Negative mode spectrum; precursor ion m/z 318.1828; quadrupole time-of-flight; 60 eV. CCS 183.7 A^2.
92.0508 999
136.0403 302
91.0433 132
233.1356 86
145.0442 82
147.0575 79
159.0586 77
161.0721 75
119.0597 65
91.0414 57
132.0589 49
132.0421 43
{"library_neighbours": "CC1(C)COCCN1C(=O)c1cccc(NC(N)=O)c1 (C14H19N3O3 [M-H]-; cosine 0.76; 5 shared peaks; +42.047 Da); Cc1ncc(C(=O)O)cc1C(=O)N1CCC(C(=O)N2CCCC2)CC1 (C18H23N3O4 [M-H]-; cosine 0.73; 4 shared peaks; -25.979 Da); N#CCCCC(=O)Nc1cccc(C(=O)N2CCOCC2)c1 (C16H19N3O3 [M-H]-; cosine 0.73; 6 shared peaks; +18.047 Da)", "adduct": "[M-H]-", "neutral_mass": "319.1896", "candidate_formulas": "C10H25N9OS (-0.6 ppm), C17H25N3O3 (+1.5 ppm), C14H29N3O3S (-9.0 ppm); 17 CHNOPSFCl formulas within 10 ppm", "formula": "C17H25N3O3", "smiles": "CC(C)NC(=O)Nc1cccc(C(=O)N2CCOCC2(C)C)c1"}
